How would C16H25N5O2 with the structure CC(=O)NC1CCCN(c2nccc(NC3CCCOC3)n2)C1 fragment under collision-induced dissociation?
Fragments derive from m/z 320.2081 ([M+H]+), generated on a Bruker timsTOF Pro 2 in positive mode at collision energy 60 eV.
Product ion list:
-----
#1 67.0543 [0.061]
#2 81.0446 [0.061]
#3 84.0807 [0.408]
#4 85.0648 [0.057]
#5 94.0401 [0.148]
#6 107.0612 [0.050]
#7 111.0670 [0.101]
#8 123.0669 [0.405]
#9 126.0917 [0.101]
#10 135.0665 [0.098]
#11 147.0669 [0.060]
#12 149.0828 [1.000]
#13 160.0873 [0.054]
#14 161.0851 [0.128]
#15 175.0979 [0.063]
#16 177.1141 [0.718]
#17 189.1142 [0.082]
#18 207.1246 [0.206]
#19 233.1408 [0.193]
#20 261.1716 [0.130]
-----
CCS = 179.4
